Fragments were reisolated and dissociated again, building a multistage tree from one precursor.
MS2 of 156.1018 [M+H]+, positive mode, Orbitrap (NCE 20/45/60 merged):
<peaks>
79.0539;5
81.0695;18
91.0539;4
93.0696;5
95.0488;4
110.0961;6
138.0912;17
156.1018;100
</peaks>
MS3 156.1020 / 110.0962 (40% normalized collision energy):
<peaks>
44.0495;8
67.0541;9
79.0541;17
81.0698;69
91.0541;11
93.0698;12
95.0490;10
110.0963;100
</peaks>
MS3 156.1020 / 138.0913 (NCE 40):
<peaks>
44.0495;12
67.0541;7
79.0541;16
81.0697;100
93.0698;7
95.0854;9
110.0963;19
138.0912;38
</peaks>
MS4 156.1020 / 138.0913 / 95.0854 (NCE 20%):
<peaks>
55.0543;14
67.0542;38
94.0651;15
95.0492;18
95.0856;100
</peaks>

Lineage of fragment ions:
C8H14NO2+, minus CH2O2 gives C7H12N+
C8H14NO2+, minus H2O gives C8H12NO+, minus CHNO gives C7H11+
formula	C8H13NO2
smiles	O=C(O)C1C2CCC1CNC2
name	3-AZABICYCLO[3.2.1]OCTANE-8-CARBOXYLIC ACID
